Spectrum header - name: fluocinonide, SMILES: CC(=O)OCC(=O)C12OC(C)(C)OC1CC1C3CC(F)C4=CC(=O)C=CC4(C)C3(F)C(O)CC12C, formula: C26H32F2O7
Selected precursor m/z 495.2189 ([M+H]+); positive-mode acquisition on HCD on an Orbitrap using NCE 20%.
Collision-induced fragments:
43.0177 25 C2H3O+
101.0230 53 C4H5O3+
121.0646 100 C8H9O+
223.1120 33
239.1066 20 C16H15O2+
249.1276 20
251.1068 21
253.1224 50 C17H17O2+
273.1287 30 C17H18FO2+
277.1231 38 C16H18FO3+
291.1388 62 C17H20FO3+
309.1499 25 C17H22FO4+
319.1338 75 C18H20FO4+
337.1441 80 C18H22FO5+
339.1414 24 C18H21F2O4+
357.1499 21 C21H22FO4+
